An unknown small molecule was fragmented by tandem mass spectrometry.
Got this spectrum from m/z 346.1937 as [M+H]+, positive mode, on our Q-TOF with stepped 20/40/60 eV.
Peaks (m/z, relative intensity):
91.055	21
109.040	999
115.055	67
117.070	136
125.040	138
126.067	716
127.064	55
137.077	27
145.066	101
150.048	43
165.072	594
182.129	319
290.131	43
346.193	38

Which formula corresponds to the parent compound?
C19H24FN3O2
Functional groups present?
amide; benzene ring; pyrazole; aryl fluoride
Which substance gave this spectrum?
1-tert-butyl-N-(9-fluoro-2,3,4,5-tetrahydro-1-benzoxepin-5-yl)-5-methyl-1H-pyrazole-3-carboxamide
SMILES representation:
Cc1cc(C(=O)NC2CCCOc3c(F)cccc32)nn1C(C)(C)C
